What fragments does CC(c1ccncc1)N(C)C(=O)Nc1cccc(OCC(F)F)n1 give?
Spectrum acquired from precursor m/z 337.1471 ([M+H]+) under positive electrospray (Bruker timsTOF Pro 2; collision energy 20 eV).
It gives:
[106.066, 25]
[135.093, 7]
[137.108, 100]
[175.068, 5] "C7H9F2N2O+"
[201.048, 17] "C8H7F2N2O2+"
[232.090, 31] "C9H12F2N3O2+"
[280.126, 2]
[337.148, 35] "C16H19F2N4O2+"
CCS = 177.7
